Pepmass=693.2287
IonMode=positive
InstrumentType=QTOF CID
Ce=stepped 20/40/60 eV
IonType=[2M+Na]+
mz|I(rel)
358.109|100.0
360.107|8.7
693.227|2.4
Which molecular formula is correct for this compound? C17H21NO4S. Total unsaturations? 8.
